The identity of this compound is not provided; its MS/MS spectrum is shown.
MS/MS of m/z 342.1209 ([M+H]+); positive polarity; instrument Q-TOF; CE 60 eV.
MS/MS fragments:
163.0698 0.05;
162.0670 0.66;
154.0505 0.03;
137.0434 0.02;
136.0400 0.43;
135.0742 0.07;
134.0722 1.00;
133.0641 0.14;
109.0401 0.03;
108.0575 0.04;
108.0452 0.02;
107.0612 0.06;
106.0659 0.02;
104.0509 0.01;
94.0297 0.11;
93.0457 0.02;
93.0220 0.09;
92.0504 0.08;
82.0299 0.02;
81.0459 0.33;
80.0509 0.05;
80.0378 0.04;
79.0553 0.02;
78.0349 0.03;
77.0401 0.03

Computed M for [M+H]+: 342.1209 - 1.0073 = 341.1136
62 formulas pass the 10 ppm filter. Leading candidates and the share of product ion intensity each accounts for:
C13H16FN5O5 +0.2 ppm, 100%
C16H15N5O4 +3.6 ppm, 100%
C11H16ClN9O2 +6.1 ppm, 100%
C13H19N5O4S -6.3 ppm, 100%
Tied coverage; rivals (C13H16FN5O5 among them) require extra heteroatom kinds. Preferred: C16H15N5O4, +3.6 ppm, RDBE 12.
Fragment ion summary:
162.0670 C8H8N3O+, loss of C8H8N2O3
136.0400 C7H6NO2+, loss of C9H10N4O2
134.0722 C7H8N3+, loss of C9H8N2O4
94.0297 C5H4NO+, loss of C11H12N4O3
81.0459 C4H5N2+, loss of C12H11N3O4
The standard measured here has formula C16H15N5O4 and structure COC(=O)c1ccc(C(=O)NCCc2nnc(-c3ccco3)[nH]2)nc1.
